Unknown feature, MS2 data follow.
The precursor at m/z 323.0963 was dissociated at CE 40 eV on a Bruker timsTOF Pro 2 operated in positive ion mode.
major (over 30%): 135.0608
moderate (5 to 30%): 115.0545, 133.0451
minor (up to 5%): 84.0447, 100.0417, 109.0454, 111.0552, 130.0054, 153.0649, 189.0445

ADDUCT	[M+H]+
FORMULA	C16H16ClFN2O2
SMILES	O=C(CCc1c(C)noc1Cl)NC1CCc2cc(F)ccc21
